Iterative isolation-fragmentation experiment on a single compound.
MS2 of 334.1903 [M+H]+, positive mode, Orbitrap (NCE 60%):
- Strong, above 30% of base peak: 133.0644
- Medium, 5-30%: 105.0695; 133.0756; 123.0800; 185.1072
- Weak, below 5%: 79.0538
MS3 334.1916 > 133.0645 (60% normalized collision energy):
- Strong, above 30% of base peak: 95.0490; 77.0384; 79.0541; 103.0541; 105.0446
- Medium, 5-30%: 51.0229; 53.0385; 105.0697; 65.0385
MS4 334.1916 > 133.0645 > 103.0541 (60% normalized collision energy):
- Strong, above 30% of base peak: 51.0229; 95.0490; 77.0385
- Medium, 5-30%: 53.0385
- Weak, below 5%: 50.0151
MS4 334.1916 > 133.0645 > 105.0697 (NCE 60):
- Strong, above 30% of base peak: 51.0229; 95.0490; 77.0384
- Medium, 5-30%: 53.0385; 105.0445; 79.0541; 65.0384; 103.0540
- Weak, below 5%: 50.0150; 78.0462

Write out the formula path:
C21H24N3O+ -(C12H15N3)-> C9H9O+ -(CH2O)-> C8H7+
C21H24N3O+ -(C12H15N3)-> C9H9O+ -(CO)-> C8H9+
Formula	C21H23N3O
Smiles	Cc1ccc(C(=O)N2CCCC(c3nc4ccccc4[nH]3)C2)cc1C
